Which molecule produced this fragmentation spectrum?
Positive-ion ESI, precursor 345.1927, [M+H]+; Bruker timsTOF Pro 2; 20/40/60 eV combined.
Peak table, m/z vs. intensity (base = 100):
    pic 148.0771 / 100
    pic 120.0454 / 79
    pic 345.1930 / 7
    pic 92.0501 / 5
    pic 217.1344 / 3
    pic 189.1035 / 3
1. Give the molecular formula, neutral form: C18H24N4O3
2. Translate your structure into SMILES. CCn1cc(OC2COCC2NC(=O)c2cc[nH]c2C2CCC2)cn1
